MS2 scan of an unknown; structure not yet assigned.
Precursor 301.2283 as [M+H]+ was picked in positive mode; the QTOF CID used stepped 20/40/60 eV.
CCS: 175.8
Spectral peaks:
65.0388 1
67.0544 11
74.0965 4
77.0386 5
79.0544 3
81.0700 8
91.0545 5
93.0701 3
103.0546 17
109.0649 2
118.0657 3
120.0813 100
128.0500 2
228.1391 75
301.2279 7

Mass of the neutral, [M+H]+ basis: 301.2283 - 1.0073 = 300.2210 Da
Note: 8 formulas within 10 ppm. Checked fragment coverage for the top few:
C16H29FN2O2 -0.9 ppm, 14%
C19H28N2O +2.9 ppm, 100%
C9H26F2N8O +4.2 ppm, 33%
C12H25FN8 +8.0 ppm, 59%
Best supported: C19H28N2O, mass error +2.9 ppm, RDBE 7.
Interpreting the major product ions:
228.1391 C15H18NO+, loss of diethylamine (C4H11N)
120.0813 C8H10N+, loss of C11H19NO
103.0546 C8H7+, loss of C11H22N2O
91.0545 C7H7+, loss of C12H22N2O; benzyl/tropylium
81.0700 C6H9+, loss of C13H20N2O
79.0544 C6H7+, loss of C13H22N2O
77.0386 C6H5+, loss of C13H24N2O; phenyl
74.0965 C4H12N+, loss of C15H17NO
67.0544 C5H7+, loss of C14H22N2O
Fragment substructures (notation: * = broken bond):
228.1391 *C(CNC(=O)CC1C=CCC1)c1ccccc1
120.0813 *NCC(*)c1ccccc1
103.0546 *CC(*)c1ccccc1
91.0545 *C(*)c1ccccc1
Solution: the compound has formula C19H28N2O and SMILES CCN(CC)C(CNC(=O)CC1C=CCC1)c1ccccc1.
Stereochemistry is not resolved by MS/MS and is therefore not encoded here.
